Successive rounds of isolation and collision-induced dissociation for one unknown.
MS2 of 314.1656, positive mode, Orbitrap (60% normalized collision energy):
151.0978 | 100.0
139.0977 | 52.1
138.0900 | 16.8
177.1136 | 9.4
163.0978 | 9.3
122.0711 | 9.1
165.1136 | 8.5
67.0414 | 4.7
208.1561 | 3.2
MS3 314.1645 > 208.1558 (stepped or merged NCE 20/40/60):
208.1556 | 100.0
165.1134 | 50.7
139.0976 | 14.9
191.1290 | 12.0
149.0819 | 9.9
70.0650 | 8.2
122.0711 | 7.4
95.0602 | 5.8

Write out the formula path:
C13H24N5O2S+ -(C3H6O2S)-> C10H18N5+
1. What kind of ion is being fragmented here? [M+H]+
2. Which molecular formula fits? C13H23N5O2S
3. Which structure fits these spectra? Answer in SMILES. c1nnc(N2CCN(S(=O)(=O)CCC)CC2)cc1N(C)C
